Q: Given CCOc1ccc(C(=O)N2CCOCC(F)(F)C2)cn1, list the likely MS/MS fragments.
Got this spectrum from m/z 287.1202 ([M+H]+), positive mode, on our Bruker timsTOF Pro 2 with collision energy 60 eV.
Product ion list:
strong (>30%): 94.029 120.026 [C4H4F2NO+]
medium (5-30%): 74.005 78.035 106.029 122.025 124.040 [C6H6NO2+] 134.042 [C5H6F2NO+]
Collision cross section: 163.2
